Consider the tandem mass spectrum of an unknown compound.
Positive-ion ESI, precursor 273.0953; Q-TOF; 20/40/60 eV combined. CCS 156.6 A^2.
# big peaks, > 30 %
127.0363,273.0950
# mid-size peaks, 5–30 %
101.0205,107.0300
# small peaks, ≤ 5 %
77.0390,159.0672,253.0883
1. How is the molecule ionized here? [M+H]+
2. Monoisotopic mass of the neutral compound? 272.0874
3. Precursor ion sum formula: C14H11F2N4+
4. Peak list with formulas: 253.0883 C14H10FN4+; 127.0363 C7H5F2+; 107.0300 C7H4F+
5. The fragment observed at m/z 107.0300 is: C7H4F+
6. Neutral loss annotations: FH (hydrogen fluoride) to 253.0883
7. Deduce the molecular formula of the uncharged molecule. C14H10F2N4
8. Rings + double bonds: 11
9. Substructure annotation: benzene ring; pyridine; aryl fluoride
10. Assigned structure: c1(F)ccc(CNc2ccc3nccnc3n2)c(F)c1
